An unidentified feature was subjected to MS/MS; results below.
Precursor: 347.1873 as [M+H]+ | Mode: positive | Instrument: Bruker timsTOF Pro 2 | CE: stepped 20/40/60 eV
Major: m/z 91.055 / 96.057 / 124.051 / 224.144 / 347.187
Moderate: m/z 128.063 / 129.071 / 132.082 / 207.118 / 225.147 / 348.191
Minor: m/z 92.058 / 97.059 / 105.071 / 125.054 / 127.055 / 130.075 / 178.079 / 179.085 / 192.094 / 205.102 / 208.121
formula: C21H22N4O
name: 1-(1-benzyl-1,2,3,4-tetrahydroisoquinolin-2-yl)-3-(4H-1,2,4-triazol-3-yl)propan-1-one
smiles: O=C(CCc1nnc[nH]1)N1CCc2ccccc2C1Cc1ccccc1
